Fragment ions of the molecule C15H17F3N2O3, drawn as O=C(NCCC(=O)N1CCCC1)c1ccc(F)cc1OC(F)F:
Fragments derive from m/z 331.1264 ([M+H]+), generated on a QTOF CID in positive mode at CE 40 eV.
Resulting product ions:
[
add_peak(189.0164, 100)
add_peak(139.0196, 20)
add_peak(126.0918, 19)
add_peak(141.0162, 7)
add_peak(72.0807, 7)
add_peak(98.0602, 5)
]
